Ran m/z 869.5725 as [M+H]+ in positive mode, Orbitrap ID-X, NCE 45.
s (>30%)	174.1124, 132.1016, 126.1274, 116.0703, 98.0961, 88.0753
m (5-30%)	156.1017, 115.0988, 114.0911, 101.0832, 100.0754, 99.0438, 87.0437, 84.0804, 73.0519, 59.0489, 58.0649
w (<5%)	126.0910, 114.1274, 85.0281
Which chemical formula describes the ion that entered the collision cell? C46H81N2O13+
Base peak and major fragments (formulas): 174.1124 C8H16NO3+, 126.1274 C8H16N+, 116.0703 C5H10NO2+, 98.0961 C6H12N+, 88.0753 C4H10NO+
What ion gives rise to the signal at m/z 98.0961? C6H12N+
The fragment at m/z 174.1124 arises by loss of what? C38H65NO10
Which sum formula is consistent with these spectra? C46H80N2O13
Which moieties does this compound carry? lactone, ketone, alcohol, methoxy, tertiary amine, piperidine
Structure, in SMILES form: CCC1OC(=O)CC(O)C(C)C(OC2OC(C)C(O)C(N(C)C)C2O)C(CCN2CC(C)CC(C)C2)CC(C)C(=O)C=CC(C)=CC1COC1OC(C)C(O)C(OC)C1OC
Compound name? Tilmicosin
